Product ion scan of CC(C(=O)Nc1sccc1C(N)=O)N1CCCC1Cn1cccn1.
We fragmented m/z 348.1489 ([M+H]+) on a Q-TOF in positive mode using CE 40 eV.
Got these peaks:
84.0812 7 C5H10N+
110.0969 100 C7H12N+
138.0918 6 C8H12NO+
152.0169 18 C7H6NOS+
178.1342 23 C10H16N3+
235.0906 27 C12H15N2OS+
263.0852 28 C13H15N2O2S+
CCS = 180.9
